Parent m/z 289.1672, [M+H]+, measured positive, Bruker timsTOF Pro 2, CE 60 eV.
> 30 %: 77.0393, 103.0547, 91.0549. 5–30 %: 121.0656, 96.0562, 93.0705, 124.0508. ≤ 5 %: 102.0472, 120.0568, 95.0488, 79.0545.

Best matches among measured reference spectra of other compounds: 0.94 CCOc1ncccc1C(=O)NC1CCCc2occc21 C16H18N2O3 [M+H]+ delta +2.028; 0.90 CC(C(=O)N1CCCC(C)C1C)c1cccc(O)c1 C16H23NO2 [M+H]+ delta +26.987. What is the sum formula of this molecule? C15H20N4O2. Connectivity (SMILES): CCOc1cccc(C(C)NC(=O)Cc2nc(C)n[nH]2)c1. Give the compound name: N-[1-(3-ethoxyphenyl)ethyl]-2-(3-methyl-1H-1,2,4-triazol-5-yl)acetamide.
